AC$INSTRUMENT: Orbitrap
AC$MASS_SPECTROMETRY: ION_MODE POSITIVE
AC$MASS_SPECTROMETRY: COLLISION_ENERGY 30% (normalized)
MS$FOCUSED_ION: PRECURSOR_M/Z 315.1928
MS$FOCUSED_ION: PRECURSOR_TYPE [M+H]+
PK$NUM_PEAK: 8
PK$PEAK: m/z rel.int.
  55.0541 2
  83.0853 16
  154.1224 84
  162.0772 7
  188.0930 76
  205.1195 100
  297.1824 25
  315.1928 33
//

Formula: C16H22N6O
Smiles: n1nc(NCCNC(=O)C2CCCCC2)ccc1-n1cccn1
Name: N-(2-((6-(1H-pyrazol-1-yl)pyridazin-3-yl)amino)ethyl)cyclohexanecarboxamide
